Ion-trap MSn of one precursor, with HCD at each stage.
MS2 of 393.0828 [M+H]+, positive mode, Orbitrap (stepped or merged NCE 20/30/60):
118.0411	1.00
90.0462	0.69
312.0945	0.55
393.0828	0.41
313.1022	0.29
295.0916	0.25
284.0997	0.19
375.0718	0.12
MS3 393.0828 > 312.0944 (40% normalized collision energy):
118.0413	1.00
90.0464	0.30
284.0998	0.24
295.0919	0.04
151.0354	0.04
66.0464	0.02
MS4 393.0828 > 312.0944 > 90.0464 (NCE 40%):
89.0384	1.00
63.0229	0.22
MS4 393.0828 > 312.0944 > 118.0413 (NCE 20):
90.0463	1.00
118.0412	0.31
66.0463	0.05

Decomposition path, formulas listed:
C17H15F2N4O3S+ -(H3NO2S)-> C17H12F2N3O+
Determine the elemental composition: C17H14F2N4O3S
In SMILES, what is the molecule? C(=O)(Nc1cc(-c2cc(F)cc(F)c2)[nH]n1)c1ccc(CS(N)(=O)=O)cc1
